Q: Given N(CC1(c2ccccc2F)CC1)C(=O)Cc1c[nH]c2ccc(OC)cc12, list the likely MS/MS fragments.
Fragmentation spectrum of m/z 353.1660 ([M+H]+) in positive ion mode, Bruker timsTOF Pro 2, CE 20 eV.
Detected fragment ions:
       m/z norm. int.        ion
================================
  149.0764      0.249   C10H10F+
  160.0760      1.000  C10H10NO+
  166.1032      0.470  C10H13FN+
  188.0709      0.058 C11H10NO2+
  205.0979      0.114 C11H13N2O2+
  308.1453      0.075
  353.1668      0.168 C21H22FN2O2+
Collision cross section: 184.8
